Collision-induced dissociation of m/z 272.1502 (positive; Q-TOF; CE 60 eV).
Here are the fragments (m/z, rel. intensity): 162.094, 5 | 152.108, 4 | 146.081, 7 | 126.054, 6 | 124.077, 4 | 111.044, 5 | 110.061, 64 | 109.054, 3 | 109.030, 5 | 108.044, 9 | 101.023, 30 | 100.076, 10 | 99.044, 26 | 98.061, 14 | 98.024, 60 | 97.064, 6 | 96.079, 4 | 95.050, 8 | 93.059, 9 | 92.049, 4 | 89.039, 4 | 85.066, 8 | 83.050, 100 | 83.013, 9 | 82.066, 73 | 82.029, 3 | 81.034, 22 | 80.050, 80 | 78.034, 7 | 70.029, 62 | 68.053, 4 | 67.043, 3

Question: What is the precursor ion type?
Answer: [M+H]+
Question: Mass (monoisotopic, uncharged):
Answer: 271.1420
Question: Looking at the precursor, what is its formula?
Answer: C13H22NO5+
Question: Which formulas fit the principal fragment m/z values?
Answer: 83.050 C5H7O+, 82.066 C5H8N+, 80.050 C5H6N+
Question: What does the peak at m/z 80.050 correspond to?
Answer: C5H6N+
Question: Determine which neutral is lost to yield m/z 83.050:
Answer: C8H15NO4
Question: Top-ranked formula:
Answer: C13H21NO5
Question: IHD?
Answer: 4
Question: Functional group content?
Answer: carboxylic acid; amide; alcohol; methoxy; piperidine
Question: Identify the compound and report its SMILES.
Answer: C1(CC(=O)N2CCC(O)(C(=O)O)CC2)(OC)CCC1
